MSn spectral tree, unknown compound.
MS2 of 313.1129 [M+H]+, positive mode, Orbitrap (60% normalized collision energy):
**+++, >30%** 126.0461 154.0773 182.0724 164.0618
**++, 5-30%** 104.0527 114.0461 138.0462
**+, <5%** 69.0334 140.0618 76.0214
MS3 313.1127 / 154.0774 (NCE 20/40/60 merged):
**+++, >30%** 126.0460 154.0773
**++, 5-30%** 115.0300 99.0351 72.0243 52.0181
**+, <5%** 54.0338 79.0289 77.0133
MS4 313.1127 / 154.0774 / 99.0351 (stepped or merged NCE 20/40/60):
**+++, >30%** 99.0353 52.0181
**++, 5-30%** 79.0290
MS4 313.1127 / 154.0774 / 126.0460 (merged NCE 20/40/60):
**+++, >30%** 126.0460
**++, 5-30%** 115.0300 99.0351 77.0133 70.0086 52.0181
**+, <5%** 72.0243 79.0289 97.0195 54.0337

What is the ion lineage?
C13H18FN4O2S+, minus C6H9NO2S gives C7H9FN3+, minus C3H5N gives C4H4FN2+
C13H18FN4O2S+, minus C6H9NO2S gives C7H9FN3+, minus C2H4 gives C5H5FN3+
Which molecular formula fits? C13H17FN4O2S. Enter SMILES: C1(C(=O)N2CCSCC2)CN(c2ncc(F)cn2)CCO1.
